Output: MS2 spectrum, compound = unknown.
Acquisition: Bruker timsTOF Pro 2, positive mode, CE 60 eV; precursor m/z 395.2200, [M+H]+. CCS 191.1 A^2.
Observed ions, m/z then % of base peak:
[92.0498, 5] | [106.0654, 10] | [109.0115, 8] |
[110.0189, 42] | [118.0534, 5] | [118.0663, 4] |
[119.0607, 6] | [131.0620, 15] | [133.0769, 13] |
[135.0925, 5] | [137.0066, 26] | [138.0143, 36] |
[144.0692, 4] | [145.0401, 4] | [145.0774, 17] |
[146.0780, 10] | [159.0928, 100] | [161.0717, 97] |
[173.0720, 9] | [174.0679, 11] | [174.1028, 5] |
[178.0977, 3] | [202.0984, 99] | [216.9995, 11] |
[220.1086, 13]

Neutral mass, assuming [M+H]+: 395.2200 - 1.0073 = 394.2127 Da.
formula_candidates=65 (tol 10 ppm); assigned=C21H26N6O2; error=+2.5 ppm; rdbe=12
Peak-by-peak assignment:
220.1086 C11H14N3O2+, loss of C10H13N3
202.0984 C11H12N3O+, loss of C10H15N3O
161.0717 C9H9N2O+, loss of C12H18N4O
159.0928 C10H11N2+, loss of C11H16N4O2
145.0774 C9H9N2+, loss of C12H18N4O2
133.0769 C8H9N2+, loss of C13H18N4O2
131.0620 C8H7N2+, loss of C13H20N4O2
The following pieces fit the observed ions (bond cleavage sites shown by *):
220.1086 *C(=O)c1cnn2c1CC(CNC(C)=O)CC2
202.0984 *C(=O)NCCc1nc2ccccc2n1C
161.0717 *CC1CCn2ncc(C(*)=O)c2C1
159.0928 *CCc1nc2ccccc2n1C
Structure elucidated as CC(=O)NCC1CCn2ncc(C(=O)NCCc3nc4ccccc4n3C)c2C1; its formula is C21H26N6O2.
